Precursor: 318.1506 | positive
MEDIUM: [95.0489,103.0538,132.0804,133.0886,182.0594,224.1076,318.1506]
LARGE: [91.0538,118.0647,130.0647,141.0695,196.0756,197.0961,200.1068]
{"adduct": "[M+H]+", "formula": "C18H20FNO3", "smiles": "Cc1cc(C)cc(OCC(=O)NCCOc2ccc(F)cc2)c1", "instrument": "Orbitrap ID-X", "collision_energy": "75% (normalized)"}
